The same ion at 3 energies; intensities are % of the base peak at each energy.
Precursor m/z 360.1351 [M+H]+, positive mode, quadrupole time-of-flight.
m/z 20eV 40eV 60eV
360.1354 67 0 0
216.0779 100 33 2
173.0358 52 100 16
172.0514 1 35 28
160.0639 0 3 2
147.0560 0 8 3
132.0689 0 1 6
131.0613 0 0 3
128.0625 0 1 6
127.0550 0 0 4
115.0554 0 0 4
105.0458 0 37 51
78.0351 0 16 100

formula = C21H17N3O3
smiles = O=C(NCCOc1ccc2ccccc2c1)c1cnc2ccccn2c1=O
